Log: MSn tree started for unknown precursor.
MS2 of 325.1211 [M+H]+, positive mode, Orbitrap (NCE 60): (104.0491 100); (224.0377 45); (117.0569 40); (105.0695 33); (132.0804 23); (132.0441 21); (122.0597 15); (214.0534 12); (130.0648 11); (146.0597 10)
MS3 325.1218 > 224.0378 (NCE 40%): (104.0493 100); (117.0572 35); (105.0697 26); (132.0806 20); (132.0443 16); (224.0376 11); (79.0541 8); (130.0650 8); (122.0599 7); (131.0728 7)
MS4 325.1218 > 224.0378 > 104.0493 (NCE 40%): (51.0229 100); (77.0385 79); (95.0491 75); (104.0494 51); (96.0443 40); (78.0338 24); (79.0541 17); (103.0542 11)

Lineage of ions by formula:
C15H21N2O4S+ -(C5H11NO)-> C10H10NO3S+ -(C3H4O3S)-> C7H6N+
Formula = C15H20N2O4S
Smiles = CC1CN(C(=O)c2cccc(N3CCCS3(=O)=O)c2)CCO1
